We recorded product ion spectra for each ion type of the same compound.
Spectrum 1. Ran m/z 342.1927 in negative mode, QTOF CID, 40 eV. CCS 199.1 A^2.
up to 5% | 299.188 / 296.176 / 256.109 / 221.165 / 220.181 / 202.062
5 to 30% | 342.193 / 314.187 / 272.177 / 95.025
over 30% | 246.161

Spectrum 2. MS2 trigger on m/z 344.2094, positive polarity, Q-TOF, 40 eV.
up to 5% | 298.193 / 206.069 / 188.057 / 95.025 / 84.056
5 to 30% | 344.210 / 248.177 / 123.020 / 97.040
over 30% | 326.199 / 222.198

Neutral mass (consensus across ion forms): 343.2000 from 342.1927 as [M-H]-, 343.2021 from 344.2094 as [M+H]+
- Provide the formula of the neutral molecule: C18H25N5O2
- What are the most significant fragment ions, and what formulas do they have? from the [M+H]+ precursor, 326.199 C18H24N5O+; 248.177 C14H22N3O+; 222.198 C13H24N3+; 123.020 C5H3N2O2+; 97.040 C4H5N2O+
- Best-matching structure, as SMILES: CC(C)(C)C1CCC(c2cc(NC(=O)c3ccc(=O)[nH]n3)[nH]n2)CC1
